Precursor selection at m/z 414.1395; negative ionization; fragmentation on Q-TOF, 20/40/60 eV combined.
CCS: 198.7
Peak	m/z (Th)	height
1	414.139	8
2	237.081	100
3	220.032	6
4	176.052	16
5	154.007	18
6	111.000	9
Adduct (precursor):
[M-H]-
neutral_monoisotopic_mass:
415.1463
Assigned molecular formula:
C22H23ClFN3O2
What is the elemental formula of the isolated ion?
C22H22ClFN3O2-
Unsaturation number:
12
Annotation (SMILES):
O=C(NC1CC1c1cccc(F)c1)N1CCCN(C(=O)c2ccc(Cl)cc2)CC1
